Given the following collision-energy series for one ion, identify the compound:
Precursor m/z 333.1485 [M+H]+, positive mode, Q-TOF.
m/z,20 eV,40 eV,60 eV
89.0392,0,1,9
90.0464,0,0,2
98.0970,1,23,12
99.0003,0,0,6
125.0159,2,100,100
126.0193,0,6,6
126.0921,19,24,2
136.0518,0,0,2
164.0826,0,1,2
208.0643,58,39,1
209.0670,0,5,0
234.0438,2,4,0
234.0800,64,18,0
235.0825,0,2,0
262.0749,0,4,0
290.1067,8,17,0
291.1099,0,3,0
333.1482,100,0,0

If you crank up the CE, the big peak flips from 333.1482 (C17H22ClN4O+) to 125.0159 (C7H6Cl+).
Question: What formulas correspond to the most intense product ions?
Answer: 290.1067 C15H17ClN3O+; 234.0800 C12H13ClN3+; 208.0643 C10H11ClN3+; 126.0921 C7H12NO+; 125.0159 C7H6Cl+; 98.0970 C6H12N+
Question: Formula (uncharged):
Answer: C17H21ClN4O
Question: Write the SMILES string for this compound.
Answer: CC1NCCCC1C(=O)Nc1nccn1Cc1ccccc1Cl
